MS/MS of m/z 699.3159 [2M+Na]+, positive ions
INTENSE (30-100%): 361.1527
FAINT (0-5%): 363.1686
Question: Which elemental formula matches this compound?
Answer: C20H22N2O3
Question: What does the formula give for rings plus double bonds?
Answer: 11
Question: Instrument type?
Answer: Bruker timsTOF Pro 2
Question: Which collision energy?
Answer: 40 eV
Question: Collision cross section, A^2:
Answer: 261.1
